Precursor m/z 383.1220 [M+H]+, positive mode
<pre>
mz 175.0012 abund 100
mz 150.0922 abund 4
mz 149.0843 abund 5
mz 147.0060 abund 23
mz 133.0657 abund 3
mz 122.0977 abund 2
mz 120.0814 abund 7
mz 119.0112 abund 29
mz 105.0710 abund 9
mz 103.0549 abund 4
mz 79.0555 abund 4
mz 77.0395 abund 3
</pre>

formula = C18H17F3N2O4
fragments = 175.0012 C7H2F3O2+, 147.0060 C6H2F3O+, 119.0112 C5H2F3+
smiles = CC(=O)NCc1ccc(C2CCCN2C(=O)c2cc(F)c(F)c(O)c2F)o1
instrument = Bruker timsTOF Pro 2
collision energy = 60 eV
ccs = 178.7
